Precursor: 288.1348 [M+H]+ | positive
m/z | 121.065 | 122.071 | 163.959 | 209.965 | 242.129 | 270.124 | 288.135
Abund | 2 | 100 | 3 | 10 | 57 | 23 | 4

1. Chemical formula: C15H17N3O3
2. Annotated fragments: 270.124 C15H16N3O2+, 242.129 C14H16N3O+, 122.071 C6H8N3+
3. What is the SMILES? COc1cccc(C(O)C(=O)N2CCc3cn[nH]c3C2)c1
4. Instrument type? Orbitrap ID-X
5. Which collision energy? NCE 15%
